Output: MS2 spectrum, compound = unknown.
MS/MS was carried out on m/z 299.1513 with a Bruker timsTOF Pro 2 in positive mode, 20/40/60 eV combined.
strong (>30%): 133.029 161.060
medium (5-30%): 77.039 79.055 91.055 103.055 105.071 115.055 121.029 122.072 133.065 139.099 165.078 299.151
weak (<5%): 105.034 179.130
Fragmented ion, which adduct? [M+H]+
Molecule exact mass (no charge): 298.1430
Molecular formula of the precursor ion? C16H19N4O2+
Assign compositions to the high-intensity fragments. 161.060 C10H9O2+, 133.029 C8H5O2+, 105.071 C8H9+
Composition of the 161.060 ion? C10H9O2+
What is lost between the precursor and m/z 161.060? C6H10N4
Diagnostic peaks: 77.039 = phenyl
Which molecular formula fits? C16H18N4O2
Index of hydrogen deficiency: 10
Functional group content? amide, benzene ring, pyrrolidine
What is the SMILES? c1cccc(OCC=C)c1C(=O)N1CCC(c2nnc[nH]2)C1
Exam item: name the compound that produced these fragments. 3-{1-[2-(prop-2-en-1-yloxy)benzoyl]pyrrolidin-3-yl}-4H-1,2,4-triazole
